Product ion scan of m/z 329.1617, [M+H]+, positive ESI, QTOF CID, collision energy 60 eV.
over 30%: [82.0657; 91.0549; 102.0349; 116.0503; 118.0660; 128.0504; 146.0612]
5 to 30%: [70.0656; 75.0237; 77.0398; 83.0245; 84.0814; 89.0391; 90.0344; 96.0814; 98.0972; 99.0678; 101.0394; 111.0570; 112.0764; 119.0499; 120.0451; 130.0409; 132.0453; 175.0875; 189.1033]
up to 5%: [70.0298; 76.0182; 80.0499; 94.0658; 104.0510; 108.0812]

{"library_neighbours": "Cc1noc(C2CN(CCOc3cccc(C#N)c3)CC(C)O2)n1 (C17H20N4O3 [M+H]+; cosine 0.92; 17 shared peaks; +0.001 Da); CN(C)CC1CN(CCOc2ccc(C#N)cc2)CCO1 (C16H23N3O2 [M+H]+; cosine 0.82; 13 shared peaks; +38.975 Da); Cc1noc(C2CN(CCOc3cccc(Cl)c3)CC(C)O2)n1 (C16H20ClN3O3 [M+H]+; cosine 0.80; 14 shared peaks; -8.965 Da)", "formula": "C17H20N4O3", "fragments": "118.0660 C8H8N+, 116.0503 C8H6N+, 102.0349 C7H4N+, 91.0549 C7H7+, 82.0657 C5H8N+", "smiles": "Cc1noc(C2CN(CCOc3ccc(C#N)cc3)CC(C)O2)n1"}
